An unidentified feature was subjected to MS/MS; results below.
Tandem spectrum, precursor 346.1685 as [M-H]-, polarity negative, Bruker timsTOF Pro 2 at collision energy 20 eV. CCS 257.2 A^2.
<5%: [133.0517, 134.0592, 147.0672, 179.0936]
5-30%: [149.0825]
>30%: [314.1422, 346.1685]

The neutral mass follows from [M-H]- as 346.1685 + 1.0073 = 347.1758 Da.
Elemental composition C17H22FN5O2 (+0.1 ppm, RDBE 9), picked from 37 formulas within 10 ppm.
Explained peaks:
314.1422 C16H17FN5O-, loss of methanol (CH4O)
149.0825 C7H9N4-, loss of C10H12FNO2
134.0592 C8H8NO-, loss of C9H13FN4O
133.0517 C6H5N4-, loss of C11H16FNO2
Solution: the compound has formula C17H22FN5O2 and SMILES N(Cc1ccc(C)c(F)c1)C(=O)CN1CC(OC)C(c2c[nH]nn2)C1.
